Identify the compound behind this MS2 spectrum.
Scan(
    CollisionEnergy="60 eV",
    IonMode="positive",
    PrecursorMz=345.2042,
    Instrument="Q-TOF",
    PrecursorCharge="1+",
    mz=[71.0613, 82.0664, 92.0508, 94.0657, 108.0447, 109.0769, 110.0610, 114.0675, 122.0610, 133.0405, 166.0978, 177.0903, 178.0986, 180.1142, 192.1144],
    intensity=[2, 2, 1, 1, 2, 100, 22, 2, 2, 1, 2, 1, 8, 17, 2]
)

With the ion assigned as [M+H]+, the free molecule has mass 345.2042 - 1.0073 = 344.1969.
formula_candidates=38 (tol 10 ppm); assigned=C17H24N6O2; error=+2.5 ppm; rdbe=9
Fragment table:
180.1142 C9H14N3O+, loss of C8H11N3O
178.0986 C9H12N3O+, loss of C8H13N3O
110.0610 C6H8NO+, loss of C11H17N5O
109.0769 C6H9N2+, loss of C11H16N4O2
Bond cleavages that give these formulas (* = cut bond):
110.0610 *CC(=O)N1CCC(*)C1
109.0769 *Cc1cnn(C)c1C
We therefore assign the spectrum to Cc1c(CC(=O)N2CCC(c3cc(O)nc(N(C)C)n3)C2)cnn1C, a compound of formula C17H24N6O2.
